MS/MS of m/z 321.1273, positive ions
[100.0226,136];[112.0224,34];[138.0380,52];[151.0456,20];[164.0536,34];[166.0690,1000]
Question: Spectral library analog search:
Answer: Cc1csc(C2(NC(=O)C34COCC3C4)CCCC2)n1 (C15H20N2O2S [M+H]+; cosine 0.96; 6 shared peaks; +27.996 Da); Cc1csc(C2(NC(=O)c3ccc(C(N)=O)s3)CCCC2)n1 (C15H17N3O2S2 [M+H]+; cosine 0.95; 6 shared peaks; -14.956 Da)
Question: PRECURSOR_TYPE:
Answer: [M+H]+
Question: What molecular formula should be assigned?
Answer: C16H20N2O3S
Question: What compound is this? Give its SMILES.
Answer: COCc1ccc(C(=O)NC2(c3nc(C)cs3)CCCC2)o1
Question: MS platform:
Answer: Bruker timsTOF Pro 2
Question: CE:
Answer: 40 eV
Question: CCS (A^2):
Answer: 176.0
